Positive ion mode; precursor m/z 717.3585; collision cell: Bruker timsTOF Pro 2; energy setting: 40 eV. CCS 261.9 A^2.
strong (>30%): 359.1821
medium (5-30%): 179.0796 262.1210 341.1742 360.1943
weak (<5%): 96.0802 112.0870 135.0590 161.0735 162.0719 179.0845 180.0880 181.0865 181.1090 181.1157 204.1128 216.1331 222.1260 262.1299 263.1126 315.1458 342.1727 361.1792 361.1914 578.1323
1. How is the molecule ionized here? [2M+H]+
2. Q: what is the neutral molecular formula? C17H22N6O3
3. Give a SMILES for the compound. CC1Cc2c(C(=O)N3CCN(c4cnn(C)c4)C(=O)C3)n[nH]c2C(C)O1
